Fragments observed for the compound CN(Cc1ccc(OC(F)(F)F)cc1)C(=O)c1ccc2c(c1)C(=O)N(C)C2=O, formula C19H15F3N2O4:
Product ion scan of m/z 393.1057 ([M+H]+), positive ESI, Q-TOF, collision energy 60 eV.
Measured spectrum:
175.0371 [1.00]
109.0454 [0.55]
68.9948 [0.20]
83.0294 [0.07]
103.0174 [0.03]
127.0359 [0.02]
